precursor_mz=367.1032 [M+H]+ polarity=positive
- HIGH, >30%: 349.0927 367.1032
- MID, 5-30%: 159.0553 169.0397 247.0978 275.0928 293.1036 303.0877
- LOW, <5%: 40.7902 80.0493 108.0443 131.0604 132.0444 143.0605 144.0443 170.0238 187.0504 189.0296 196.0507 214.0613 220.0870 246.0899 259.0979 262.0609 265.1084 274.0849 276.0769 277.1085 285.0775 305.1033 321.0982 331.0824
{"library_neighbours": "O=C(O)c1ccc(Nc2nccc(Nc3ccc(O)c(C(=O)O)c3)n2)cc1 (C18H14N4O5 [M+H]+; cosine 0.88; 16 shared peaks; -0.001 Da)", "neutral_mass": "366.0964", "formula": "C18H14N4O5", "smiles": "O=C(O)c1cccc(Nc2nccc(Nc3ccc(O)c(C(=O)O)c3)n2)c1", "instrument": "Orbitrap ID-X, MSn scans merged into one pseudo-MS2", "collision_energy": "stepped or merged NCE 20/30/40/60"}
